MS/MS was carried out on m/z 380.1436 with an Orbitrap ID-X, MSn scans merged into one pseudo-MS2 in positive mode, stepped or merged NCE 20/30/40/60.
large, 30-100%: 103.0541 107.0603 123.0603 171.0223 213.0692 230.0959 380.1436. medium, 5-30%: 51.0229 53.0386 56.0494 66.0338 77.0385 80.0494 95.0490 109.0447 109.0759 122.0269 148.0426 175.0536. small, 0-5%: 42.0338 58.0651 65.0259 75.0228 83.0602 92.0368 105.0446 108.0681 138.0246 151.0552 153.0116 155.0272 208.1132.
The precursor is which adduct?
[M+H]+
From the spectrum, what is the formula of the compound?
C18H22FN3O3S
Structural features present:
amide, sulfone, benzene ring, pyrazole, aryl fluoride
Structure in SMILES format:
Cn1cc(C2CS(=O)(=O)CCCN2C(=O)CCc2ccccc2F)cn1
